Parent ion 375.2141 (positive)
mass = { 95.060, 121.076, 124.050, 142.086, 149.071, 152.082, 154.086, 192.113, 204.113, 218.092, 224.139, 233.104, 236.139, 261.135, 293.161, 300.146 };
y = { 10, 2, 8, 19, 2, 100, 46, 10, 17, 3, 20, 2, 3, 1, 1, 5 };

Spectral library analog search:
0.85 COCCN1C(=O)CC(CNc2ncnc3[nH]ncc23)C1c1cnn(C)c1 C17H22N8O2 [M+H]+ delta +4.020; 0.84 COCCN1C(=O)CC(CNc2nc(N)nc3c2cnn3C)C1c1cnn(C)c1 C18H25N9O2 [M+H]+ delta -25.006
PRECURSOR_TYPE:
[M+H]+
Give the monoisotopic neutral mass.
374.2066
Predicted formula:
C18H26N6O3
Fragment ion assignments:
224.139 C11H18N3O2+; 204.113 C11H14N3O+; 154.086 C8H12NO2+; 152.082 C7H10N3O+; 142.086 C7H12NO2+
Assigned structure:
C1(c2cnn(C)c2)C(CNc2cc(OCC)ncn2)CC(=O)N1CCOC
Instrument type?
Orbitrap ID-X
Collision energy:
30% (normalized)
